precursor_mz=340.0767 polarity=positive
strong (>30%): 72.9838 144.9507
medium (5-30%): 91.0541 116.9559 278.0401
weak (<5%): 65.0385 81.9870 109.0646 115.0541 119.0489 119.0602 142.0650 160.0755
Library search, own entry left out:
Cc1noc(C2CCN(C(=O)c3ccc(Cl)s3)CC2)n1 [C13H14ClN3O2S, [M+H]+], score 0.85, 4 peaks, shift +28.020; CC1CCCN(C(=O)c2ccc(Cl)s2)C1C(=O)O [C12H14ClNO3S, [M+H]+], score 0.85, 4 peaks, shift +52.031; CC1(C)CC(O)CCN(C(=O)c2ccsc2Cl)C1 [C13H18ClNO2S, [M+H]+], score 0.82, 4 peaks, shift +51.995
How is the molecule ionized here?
[M+H]+
Formula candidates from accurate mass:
C16H18ClNO3S (-0.5 ppm), C7H20ClFN5O3PS (-0.8 ppm), C11H15F2N3O5S (-1.8 ppm), C11H18ClF4NO2S (+3.3 ppm), C9H21Cl2FN3O3P (+3.7 ppm); 45 CHNOPSFCl formulas within 5 ppm
What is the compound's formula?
C16H18ClNO3S
In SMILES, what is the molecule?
Cc1ccc(C(CNC(=O)c2ccc(Cl)s2)OCCO)cc1
Which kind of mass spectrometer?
Orbitrap ID-X, MSn scans merged into one pseudo-MS2
Which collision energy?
stepped or merged NCE 20/30/40/60
